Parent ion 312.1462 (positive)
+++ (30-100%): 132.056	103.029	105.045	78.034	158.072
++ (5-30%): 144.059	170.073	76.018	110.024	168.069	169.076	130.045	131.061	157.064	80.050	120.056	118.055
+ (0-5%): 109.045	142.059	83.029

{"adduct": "[M+H]+", "formula": "C16H17N5O2", "precursor_ion": "C16H18N5O2+", "fragments": "132.056 C7H6N3+; 105.045 C6H5N2+; 103.029 C6H3N2+", "smiles": "Cc1cc(C(=O)NC2CCN(c3ncccc3C#N)CC2)no1", "instrument": "Bruker timsTOF Pro 2", "collision_energy": "60 eV", "ccs": "171.1"}
